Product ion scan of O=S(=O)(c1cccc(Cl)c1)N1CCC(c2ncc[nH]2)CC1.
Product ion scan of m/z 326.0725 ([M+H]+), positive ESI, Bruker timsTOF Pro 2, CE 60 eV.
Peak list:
95.061/999 C5H7N2+|82.066/80 C5H8N+|82.053/76 C4H6N2+|109.077/58 C6H9N2+|69.045/47 C3H5N2+|107.061/45 C6H7N2+|111.000/41 C6H4Cl+|108.068/37 C6H8N2+|106.053/27 C6H6N2+
CCS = 173.5
